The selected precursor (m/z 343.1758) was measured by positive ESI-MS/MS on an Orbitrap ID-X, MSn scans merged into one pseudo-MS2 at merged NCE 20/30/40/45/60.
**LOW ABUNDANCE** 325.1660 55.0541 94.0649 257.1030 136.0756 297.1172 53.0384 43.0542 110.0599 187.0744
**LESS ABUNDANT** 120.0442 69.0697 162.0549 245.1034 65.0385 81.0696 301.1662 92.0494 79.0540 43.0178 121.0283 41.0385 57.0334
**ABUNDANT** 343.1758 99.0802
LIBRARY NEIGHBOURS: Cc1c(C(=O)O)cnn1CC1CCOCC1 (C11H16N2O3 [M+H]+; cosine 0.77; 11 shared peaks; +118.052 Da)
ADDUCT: [M+H]+
CANDIDATE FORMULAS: C18H30O2S2 (-0.6 ppm), C12H23N8O2P (+1.1 ppm), C18H22N4O3 (-1.9 ppm), C15H31FO3S2 (-3.9 ppm); 26 CHNOPSFCl formulas within 5 ppm
FORMULA: C18H22N4O3
FRAGMENTS: 301.1662 C16H21N4O2+; 245.1034 C12H13N4O2+; 162.0549 C9H8NO2+; 120.0442 C7H6NO+; 99.0802 C6H11O+; 81.0696 C6H9+; 69.0697 C5H9+; 65.0385 C5H5+
NEUTRAL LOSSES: C2H2O (ketene) to 301.1662
GROUPS: amide, benzene ring, pyrazole
SMILES: CC(=O)Nc1ccc(C(=O)Nc2cnn(CC3CCOCC3)c2)cc1
